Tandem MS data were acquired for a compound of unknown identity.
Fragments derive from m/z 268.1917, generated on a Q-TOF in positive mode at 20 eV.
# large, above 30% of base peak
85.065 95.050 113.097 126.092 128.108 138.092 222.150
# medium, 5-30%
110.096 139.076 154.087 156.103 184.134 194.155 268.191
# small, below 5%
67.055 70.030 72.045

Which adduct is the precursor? [M+H]+. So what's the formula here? C15H25NO3. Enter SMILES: CCOC1(C(=O)N2CCOCC3(CC3)C2)CCCC1.
